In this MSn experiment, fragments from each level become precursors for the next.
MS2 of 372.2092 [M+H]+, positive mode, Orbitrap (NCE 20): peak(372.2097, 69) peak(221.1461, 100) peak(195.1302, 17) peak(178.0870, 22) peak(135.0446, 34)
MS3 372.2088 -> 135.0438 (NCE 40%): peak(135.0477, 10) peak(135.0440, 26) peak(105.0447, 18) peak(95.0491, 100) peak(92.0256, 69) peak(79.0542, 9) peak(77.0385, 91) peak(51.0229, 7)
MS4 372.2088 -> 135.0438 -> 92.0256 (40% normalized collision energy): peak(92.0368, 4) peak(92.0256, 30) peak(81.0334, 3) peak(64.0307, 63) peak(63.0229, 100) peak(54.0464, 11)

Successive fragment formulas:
C21H27FN3O2+ -(C13H20FN3)-> C8H7O2+ -(C2H3O)-> C6H4O+
1. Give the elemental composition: C21H26FN3O2
2. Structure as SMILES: C1CN(c2ccc(F)cc2C(C)NC(=O)c2ccccc2OC)CCN1C
